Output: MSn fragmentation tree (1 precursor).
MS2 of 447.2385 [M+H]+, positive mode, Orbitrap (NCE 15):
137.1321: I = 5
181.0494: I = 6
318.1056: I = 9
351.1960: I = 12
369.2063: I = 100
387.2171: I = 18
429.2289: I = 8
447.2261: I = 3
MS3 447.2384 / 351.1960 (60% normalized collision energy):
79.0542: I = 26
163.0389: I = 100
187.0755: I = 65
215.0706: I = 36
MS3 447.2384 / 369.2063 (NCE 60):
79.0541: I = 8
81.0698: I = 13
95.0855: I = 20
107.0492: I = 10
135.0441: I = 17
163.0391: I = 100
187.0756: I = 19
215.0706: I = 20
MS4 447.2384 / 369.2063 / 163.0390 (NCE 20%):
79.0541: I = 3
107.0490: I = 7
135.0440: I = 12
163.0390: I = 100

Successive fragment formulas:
C25H35O7+, minus C2H8O4 gives C23H27O3+
C25H35O7+, minus C2H6O3 gives C23H29O4+, minus C14H22O gives C9H7O3+
{"formula": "C25H34O7", "class": "Organoheterocyclic compounds / Benzofurans", "smiles": "C12(C)CC(O)C(OC(C)=O)C(C)(C)C1CCC(C)C21Cc2c(O)cc(CO)c(C=O)c2O1"}
